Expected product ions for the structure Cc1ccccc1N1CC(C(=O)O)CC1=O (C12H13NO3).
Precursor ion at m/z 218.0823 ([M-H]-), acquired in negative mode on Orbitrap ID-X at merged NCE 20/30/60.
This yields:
s [> 30 %]: 174.0919 99.0084 218.0817 | m [5–30 %]: 188.0712 106.0659 67.0185 | w [≤ 5 %]: 55.0185 132.0453
